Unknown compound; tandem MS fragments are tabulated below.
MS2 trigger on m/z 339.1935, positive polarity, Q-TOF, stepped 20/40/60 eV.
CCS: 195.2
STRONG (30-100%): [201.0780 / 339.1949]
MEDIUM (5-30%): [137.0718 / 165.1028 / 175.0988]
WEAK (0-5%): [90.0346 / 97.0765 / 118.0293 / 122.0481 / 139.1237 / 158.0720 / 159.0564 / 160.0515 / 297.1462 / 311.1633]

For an [M+H]+ ion, the uncharged species has mass 339.1935 - 1.0073 = 338.1862 Da.
Mass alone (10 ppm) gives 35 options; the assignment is C18H22N6O, error +2.1 ppm, RDBE 11.
Top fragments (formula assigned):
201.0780 C10H9N4O+, loss of C8H14N2
175.0988 C9H11N4+, loss of C9H12N2O
165.1028 C9H13N2O+, loss of C9H10N4
139.1237 C8H15N2+, loss of C10H8N4O
137.0718 C7H9N2O+, loss of C11H14N4
97.0765 C5H9N2+, loss of C13H14N4O
Record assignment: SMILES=CCn1nc(C(C)C)cc1C(=O)Nc1cccc(-c2nncn2C)c1; formula=C18H22N6O
